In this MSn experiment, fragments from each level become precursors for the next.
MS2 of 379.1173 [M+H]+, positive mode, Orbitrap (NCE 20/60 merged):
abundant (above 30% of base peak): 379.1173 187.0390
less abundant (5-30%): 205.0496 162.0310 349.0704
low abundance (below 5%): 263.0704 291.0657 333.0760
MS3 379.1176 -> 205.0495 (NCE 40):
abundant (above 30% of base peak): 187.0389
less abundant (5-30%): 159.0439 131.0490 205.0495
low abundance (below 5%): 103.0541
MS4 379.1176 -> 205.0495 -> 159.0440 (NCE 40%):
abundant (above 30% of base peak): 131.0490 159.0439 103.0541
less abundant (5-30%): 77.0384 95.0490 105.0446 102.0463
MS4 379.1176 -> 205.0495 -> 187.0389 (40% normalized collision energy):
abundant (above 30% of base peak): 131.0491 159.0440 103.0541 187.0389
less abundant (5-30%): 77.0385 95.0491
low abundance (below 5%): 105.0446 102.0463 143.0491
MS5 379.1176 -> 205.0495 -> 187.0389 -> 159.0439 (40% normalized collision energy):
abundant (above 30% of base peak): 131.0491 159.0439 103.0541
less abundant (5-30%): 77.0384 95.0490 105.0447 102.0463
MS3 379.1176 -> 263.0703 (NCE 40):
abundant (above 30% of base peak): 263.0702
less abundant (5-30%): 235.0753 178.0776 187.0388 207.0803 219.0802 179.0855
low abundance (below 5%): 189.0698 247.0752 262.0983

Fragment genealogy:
C22H19O6+ -(C5H8O3)-> C17H11O3+
Formula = C22H18O6
Class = Isoflavonoids
Smiles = COc1cc2c(cc1-c1coc3c4c(ccc3c1=O)OC(C)(C)C=C4)OCO2
Name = Jamaicin
Main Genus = Millettia
